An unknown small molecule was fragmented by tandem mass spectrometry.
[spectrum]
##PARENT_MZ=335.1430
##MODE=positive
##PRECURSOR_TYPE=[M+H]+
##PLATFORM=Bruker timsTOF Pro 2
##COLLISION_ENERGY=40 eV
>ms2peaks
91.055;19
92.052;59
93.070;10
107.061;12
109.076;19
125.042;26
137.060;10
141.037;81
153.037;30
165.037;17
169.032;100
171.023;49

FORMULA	C17H22N2O3S
SMILES	n1ccccc1CNS(=O)(=O)c1cc(C)c(C)cc1OCCC
